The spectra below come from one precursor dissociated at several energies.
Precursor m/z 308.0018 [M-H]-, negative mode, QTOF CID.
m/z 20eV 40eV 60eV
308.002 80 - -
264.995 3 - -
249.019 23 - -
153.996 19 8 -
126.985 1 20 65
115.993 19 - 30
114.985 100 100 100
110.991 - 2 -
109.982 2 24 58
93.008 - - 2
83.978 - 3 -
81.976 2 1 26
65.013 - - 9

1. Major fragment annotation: 115.993 C2H2N3OS-, 109.982 C3N3S-
2. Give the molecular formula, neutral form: C11H8ClN5O2S
3. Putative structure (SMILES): Oc1nnc(SCc2nnc(-c3cccc(Cl)c3)o2)[nH]1
4. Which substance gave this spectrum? 5-({[5-(3-chlorophenyl)-1,3,4-oxadiazol-2-yl]methyl}sulfanyl)-4H-1,2,4-triazol-3-ol
